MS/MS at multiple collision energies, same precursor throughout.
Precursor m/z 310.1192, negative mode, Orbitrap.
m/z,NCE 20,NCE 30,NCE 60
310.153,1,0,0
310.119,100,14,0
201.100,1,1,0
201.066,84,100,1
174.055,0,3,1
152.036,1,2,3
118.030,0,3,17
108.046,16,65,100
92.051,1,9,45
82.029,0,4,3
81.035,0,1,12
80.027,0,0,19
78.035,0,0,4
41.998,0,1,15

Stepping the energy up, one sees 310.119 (C17H16N3O3-) lose its lead to 108.046 (C6H6NO-).
Adduct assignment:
[M-H]-
Peak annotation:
201.066 C11H9N2O2-; 118.030 C7H4NO-; 108.046 C6H6NO-; 92.051 C6H6N-; 41.998 CNO-
Suggest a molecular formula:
C17H17N3O3
Any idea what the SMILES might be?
Cn1c(C(=O)Nc2ccc(C(=O)NC3CC3)cc2)cccc1=O
